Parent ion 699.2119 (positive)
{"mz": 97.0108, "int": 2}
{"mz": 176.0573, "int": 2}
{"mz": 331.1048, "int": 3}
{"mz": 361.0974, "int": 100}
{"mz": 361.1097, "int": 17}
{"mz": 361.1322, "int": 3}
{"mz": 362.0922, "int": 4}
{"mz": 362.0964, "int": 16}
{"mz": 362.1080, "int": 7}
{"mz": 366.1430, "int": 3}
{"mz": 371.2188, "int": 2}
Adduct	[2M+Na]+
Formula	C14H13F3N6O
Instrument	Bruker timsTOF Pro 2
Collision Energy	60 eV
Ccs	249.3
